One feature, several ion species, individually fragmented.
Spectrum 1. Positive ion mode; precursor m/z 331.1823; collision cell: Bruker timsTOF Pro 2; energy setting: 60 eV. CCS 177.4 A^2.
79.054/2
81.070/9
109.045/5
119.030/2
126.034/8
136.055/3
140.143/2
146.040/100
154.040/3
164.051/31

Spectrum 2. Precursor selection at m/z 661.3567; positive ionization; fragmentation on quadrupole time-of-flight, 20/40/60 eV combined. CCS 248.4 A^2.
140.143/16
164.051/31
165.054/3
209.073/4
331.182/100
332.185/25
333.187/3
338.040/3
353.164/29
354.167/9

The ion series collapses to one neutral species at 330.1750 from 331.1823 as [M+H]+; 330.1747 from 661.3567 as [2M+H]+.
{"formula": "C19H23FN2O2", "fragments": "from the [M+H]+ precursor, 164.051 C9H7FNO+; 146.040 C9H5FN+; 126.034 C9H4N+; 109.045 C7H6F+; 81.070 C6H9+", "smiles": "O=C1CC(C(=O)N2CCCC3CCCCC32)c2ccc(F)cc2N1"}
